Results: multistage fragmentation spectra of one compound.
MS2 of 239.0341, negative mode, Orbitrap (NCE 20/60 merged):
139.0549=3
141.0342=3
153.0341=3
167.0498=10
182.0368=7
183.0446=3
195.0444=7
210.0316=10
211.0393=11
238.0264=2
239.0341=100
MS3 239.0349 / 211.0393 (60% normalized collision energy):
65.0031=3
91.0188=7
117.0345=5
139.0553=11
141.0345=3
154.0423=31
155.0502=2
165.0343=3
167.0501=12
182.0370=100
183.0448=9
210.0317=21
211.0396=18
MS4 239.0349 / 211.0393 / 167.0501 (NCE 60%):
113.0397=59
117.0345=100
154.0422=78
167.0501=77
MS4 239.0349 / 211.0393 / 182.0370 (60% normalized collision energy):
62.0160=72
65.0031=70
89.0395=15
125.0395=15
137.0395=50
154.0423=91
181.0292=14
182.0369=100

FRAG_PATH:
C14H7O4-, minus CO gives C13H7O3-, minus CO2 gives C12H7O-
C14H7O4-, minus CO gives C13H7O3-, minus CHO gives C12H6O2-
Adduct	[M-H]-
Formula	C14H8O4
Name	2,6-Dihydroxyanthraquinone
Smiles	O=C1c2ccc(O)cc2C(=O)c2ccc(O)cc21
